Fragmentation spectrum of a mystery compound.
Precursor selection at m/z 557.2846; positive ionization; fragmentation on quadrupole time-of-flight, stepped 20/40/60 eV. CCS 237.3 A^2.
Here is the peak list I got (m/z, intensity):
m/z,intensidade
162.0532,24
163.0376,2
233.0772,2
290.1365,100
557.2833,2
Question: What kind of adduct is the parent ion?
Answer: [2M+Na]+
Question: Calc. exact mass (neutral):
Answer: 267.1471
Question: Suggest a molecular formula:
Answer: C14H21NO4
Question: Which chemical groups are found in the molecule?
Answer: carboxylic acid, amide, furan
Question: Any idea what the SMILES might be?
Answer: CCc1ccc(C(=O)NC(C)(C)C(C)(C)C(=O)O)o1
